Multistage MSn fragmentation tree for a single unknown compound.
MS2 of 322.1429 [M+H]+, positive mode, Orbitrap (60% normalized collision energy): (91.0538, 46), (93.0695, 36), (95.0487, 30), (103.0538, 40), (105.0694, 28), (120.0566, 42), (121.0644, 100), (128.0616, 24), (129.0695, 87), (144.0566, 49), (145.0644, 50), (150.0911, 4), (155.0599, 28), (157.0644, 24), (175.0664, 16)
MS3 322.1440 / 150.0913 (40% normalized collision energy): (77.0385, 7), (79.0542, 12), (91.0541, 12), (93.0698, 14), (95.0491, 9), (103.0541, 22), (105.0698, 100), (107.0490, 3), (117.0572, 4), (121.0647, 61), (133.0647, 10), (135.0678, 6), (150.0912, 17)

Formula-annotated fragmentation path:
C20H20NO3+, minus C11H8O2 gives C9H12NO+
Empirical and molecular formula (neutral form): C20H19NO3
Structure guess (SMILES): O=C(COc1ccc2ccccc2c1)NCCc1cccc(O)c1
Common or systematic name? N-[2-(3-hydroxyphenyl)ethyl]-2-(naphthalen-2-yloxy)acetamide
